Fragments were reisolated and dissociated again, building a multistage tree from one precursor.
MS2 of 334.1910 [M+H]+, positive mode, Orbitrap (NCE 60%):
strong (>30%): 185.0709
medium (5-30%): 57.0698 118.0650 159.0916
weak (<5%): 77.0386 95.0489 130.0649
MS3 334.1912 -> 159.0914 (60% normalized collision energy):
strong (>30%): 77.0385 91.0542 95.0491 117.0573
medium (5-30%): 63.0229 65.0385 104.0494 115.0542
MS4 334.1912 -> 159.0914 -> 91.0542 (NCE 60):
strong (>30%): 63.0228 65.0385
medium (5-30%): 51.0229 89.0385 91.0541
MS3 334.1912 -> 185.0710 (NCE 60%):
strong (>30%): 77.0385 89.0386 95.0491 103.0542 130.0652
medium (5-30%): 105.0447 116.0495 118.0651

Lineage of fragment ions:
C21H24N3O+ -(C11H13NO)-> C10H11N2+
C21H24N3O+ -(C10H15N)-> C11H9N2O+
Question: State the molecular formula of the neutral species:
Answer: C21H23N3O
Question: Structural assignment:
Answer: c1ccccc1-n1ncc(C(=O)Nc2ccc(C(C)(C)C)cc2)c1C
